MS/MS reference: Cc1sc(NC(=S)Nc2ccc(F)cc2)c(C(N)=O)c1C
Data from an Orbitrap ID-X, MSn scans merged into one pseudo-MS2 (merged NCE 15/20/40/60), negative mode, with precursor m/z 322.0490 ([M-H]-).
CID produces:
Ion m/z;Abund;Annotation
41.014;210;
41.998;136;CNO-
120.033;238;
126.038;339;C6H8NS-
135.036;1000;
135.056;809;
169.043;620;C7H9N2OS-
288.061;798;
